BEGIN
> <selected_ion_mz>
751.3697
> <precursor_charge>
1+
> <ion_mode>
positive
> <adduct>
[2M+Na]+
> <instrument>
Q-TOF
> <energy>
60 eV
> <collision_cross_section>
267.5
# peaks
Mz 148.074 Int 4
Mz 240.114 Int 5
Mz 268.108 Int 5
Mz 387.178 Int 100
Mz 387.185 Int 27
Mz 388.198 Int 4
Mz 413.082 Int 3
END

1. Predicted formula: C21H24N4O2
2. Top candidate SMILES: c1cccc2c1CCN2C(=O)c1cccnc1NC1CC(=O)N(C(C)C)C1
